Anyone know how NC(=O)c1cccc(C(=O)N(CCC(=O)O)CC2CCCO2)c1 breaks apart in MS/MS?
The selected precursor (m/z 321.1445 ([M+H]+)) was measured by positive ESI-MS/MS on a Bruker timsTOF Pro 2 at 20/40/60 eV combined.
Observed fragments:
75.023|0.12 = C6H3+
92.050|0.25 = C6H6N+
103.018|0.22 = C7H3O+
114.092|0.15 = C6H12NO+
120.045|0.27 = C7H6NO+
148.040|1.00 = C8H6NO2+
261.124|0.17 = C14H17N2O3+
321.145|0.71 = C16H21N2O5+
Collision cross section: 171.0
